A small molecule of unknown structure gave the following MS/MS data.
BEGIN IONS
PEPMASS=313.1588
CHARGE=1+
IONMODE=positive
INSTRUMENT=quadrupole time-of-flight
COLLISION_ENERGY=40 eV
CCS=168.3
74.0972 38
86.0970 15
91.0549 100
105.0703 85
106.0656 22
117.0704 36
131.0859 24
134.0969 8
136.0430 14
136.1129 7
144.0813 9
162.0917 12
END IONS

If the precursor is [M+H]+, then M = 313.1588 - 1.0073 = 312.1515 Da.
Neutral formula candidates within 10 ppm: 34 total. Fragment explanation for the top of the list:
C13H18F2N6O +1.6 ppm, 61%
C15H24N2O3S +2.4 ppm, 61%
C12H20N6O4 -9.9 ppm, 57%
Coverage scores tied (C15H24N2O3S, C13H18F2N6O); formula set to C15H24N2O3S (+2.4 ppm, RDBE 5).
Taking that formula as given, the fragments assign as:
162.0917 C10H12NO+, loss of C5H13NO2S
144.0813 C10H10N+, loss of C5H15NO3S
136.1129 C9H14N+, loss of C6H11NO3S
136.0430 C4H10NO2S+, loss of C11H15NO
134.0969 C9H12N+, loss of C6H13NO3S
117.0704 C9H9+, loss of C6H16N2O3S
105.0703 C8H9+, loss of C7H16N2O3S
91.0549 C7H7+, loss of C8H18N2O3S; benzyl/tropylium
74.0972 C4H12N+, loss of C11H13NO3S
Answer: C15H24N2O3S, c1cccc(CCCNC(=O)CS(=O)(=O)N(CC)CC)c1
